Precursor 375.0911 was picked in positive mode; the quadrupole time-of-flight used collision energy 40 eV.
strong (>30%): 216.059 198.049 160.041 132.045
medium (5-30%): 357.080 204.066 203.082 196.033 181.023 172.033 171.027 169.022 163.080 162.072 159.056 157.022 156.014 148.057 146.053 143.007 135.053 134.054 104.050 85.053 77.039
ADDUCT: [M+H]+
FORMULA: C19H16ClFN2O3
SMILES: O=C(Cc1noc2ccccc12)N1CCOC(c2ccc(F)c(Cl)c2)C1
